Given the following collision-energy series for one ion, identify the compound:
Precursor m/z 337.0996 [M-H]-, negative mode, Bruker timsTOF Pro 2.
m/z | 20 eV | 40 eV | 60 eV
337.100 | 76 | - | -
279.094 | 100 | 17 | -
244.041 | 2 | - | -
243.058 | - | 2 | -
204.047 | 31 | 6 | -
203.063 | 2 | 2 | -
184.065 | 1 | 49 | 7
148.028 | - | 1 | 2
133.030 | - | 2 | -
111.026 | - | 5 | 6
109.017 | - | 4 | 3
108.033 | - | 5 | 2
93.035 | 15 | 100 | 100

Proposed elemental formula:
C19H15FN2O3
Identify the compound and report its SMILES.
O=C(COc1ccccc1)Nc1ccc(Oc2ccc(F)cc2)nc1
